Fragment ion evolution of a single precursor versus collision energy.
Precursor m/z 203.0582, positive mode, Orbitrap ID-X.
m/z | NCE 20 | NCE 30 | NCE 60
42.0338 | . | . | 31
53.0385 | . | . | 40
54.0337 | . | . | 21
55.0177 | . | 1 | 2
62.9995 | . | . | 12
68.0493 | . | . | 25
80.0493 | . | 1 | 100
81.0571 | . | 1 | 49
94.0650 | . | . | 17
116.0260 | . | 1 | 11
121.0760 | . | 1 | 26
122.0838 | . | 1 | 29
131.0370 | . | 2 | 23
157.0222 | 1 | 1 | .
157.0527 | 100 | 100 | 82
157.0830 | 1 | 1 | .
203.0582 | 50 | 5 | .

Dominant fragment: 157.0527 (C7H10ClN2+) at low energy, 80.0493 (C5H6N+) at high energy.
Ion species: [M+H]+. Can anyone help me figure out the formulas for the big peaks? 157.0527 C7H10ClN2+; 131.0370 C5H8ClN2+; 122.0838 C7H10N2+; 121.0760 C7H9N2+; 80.0493 C5H6N+. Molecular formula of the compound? C8H11ClN2O2. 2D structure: Cc1nn(C(C)C(=O)O)c(C)c1Cl.
